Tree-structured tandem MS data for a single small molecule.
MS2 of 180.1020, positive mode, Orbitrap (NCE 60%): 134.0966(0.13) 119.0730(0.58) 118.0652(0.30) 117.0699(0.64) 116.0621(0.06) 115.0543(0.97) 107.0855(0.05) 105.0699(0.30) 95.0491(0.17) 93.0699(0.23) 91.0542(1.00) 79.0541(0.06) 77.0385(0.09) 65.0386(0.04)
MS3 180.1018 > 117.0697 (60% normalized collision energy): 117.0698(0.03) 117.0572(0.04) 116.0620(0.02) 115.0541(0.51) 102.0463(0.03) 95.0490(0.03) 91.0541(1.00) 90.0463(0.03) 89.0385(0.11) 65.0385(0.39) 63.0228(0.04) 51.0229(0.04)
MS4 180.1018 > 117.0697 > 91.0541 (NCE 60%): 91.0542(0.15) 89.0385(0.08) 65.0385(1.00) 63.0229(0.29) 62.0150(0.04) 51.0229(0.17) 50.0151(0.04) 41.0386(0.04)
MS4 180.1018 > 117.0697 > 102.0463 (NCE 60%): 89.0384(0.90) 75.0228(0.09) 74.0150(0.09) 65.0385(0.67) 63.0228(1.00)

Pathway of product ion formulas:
C10H14NO2+ -(CH5NO2)-> C9H9+ -(C2H2)-> C7H7+
C10H14NO2+ -(CH5NO2)-> C9H9+ -(CH3)-> C8H6+
Adduct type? [M+H]+. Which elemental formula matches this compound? C10H13NO2. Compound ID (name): 2-Amino-3-(o-tolyl)propanoic acid. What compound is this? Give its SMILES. Cc1ccccc1CC(N)C(=O)O.
